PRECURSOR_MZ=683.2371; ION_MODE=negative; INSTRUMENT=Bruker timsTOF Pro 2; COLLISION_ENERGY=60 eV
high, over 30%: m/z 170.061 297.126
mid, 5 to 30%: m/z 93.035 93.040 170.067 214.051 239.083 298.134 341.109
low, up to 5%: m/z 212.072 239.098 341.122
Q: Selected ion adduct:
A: [2M-H]-
Q: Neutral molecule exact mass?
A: 342.1216
Q: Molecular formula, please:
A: C18H18N2O5
Q: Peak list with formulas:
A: 297.126 C17H17N2O3-, 239.083 C14H11N2O2-, 214.051 C12H8NO3-, 212.072 C13H10NO2-, 170.061 C11H8NO-, 93.035 C6H5O-
Q: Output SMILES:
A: O=C(O)CC1COCCN1C(=O)c1ccc(Oc2ccccc2)nc1
